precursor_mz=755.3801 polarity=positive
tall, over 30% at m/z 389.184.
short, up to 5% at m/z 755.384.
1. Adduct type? [2M+Na]+
2. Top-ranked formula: C22H26N2O3
3. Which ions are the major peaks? 389.184 C22H26N2NaO3+
4. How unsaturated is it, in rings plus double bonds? 11
5. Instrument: Bruker timsTOF Pro 2
6. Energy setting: stepped 20/40/60 eV
7. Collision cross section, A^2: 285.4
